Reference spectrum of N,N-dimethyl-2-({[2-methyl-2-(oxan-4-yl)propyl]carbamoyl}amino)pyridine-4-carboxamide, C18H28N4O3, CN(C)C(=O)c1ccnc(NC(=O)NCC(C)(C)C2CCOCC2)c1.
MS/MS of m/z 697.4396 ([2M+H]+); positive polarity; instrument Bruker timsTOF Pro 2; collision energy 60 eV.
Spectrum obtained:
strong (>30%): 166.0981 [C8H12N3O+] 192.0778 [C9H10N3O2+] 349.2236 [C18H29N4O3+]
medium (5-30%): 158.1545 [C9H20NO+] 141.1277 [C9H17O+]
Collision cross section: 261.0
